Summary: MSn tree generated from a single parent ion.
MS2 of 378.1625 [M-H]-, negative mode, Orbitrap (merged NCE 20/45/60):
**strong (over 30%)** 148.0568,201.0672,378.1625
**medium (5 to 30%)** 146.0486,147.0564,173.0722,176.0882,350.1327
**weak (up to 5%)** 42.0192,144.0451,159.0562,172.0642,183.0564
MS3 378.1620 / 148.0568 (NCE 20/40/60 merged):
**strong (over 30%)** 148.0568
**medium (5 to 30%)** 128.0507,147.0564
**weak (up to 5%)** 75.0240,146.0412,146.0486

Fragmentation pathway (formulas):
C22H21FN3O2-, minus C13H14N2O2 gives C9H7FN-
- Elemental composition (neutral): C22H22FN3O2
- Which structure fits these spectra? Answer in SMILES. O=C(CCCc1ccc2[nH]c(=O)[nH]c2c1)N1CC2(CCC2)c2c(F)cccc21
